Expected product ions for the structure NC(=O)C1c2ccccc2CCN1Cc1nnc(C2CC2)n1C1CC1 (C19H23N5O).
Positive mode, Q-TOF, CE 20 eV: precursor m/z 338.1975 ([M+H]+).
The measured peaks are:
dominant: 293.1766 [C18H21N4+], 338.1978 [C19H24N5O+]
intermediate: 132.0812 [C9H10N+], 162.1030 [C9H12N3+], 189.1030 [C11H13N2O+]
minor: 161.1080 [C10H13N2+], 164.1180 [C9H14N3+]
